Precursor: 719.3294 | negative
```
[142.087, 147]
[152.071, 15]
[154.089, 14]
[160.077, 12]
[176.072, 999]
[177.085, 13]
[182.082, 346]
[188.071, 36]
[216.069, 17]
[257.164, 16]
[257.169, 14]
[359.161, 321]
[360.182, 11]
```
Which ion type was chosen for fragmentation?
[2M-H]-
What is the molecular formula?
C19H24N2O5
What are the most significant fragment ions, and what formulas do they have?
359.161 C19H23N2O5-; 188.071 C11H10NO2-; 182.082 C9H12NO3-; 176.072 C10H10NO2-; 142.087 C7H12NO2-
Which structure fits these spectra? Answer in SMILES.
O=C(COc1ccc(N2CCCC2=O)cc1)NC1(C(=O)O)CCCCC1
MS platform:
Bruker timsTOF Pro 2
Collision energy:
60 eV
CCS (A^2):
258.0
